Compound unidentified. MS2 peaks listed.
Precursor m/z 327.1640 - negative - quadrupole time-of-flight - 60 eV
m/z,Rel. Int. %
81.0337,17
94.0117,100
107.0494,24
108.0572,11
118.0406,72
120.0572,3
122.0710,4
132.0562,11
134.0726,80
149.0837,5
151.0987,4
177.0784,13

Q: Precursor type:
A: [M-H]-
Q: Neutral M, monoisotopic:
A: 328.1711
Q: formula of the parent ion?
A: C15H21F2N4O2-
Q: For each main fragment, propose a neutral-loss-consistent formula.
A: 177.0784 C8H9N4O-, 134.0726 C7H8N3-, 132.0562 C7H6N3-, 118.0406 C6H4N3-, 108.0572 C5H6N3-, 107.0494 C7H7O-, 94.0117 C2H2F2NO-, 81.0337 C5H5O-
Q: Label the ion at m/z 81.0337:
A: C5H5O-
Q: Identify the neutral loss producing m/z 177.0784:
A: C7H12F2O
Q: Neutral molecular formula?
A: C15H22F2N4O2
Q: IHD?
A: 6
Q: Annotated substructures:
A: amide; alcohol; piperidine
Q: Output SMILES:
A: O=C(N1CCCCC1c1nc[nH]n1)C(F)(F)C1(O)CCCCC1
